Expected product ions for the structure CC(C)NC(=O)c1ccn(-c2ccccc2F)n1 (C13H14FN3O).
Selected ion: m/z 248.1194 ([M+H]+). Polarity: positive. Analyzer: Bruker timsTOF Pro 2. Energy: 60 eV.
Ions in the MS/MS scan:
#, mz, Abund
1, 74.015, 16
2, 75.023, 38
3, 83.029, 6
4, 88.018, 5
5, 95.029, 44
6, 107.029, 100
7, 114.034, 44
8, 122.041, 5
9, 133.033, 25
10, 134.041, 98
11, 140.037, 5
12, 141.045, 17
13, 160.043, 58
14, 189.047, 12
Ion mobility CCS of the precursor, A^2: 155.7
